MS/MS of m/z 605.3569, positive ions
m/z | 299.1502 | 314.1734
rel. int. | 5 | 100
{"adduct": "[2M+Na]+", "formula": "C17H25NO3", "precursor_ion": "C34H50N2NaO6+", "fragments": "314.1734 C17H25NNaO3+", "instrument": "Bruker timsTOF Pro 2", "collision_energy": "60 eV", "ccs": "242.0"}
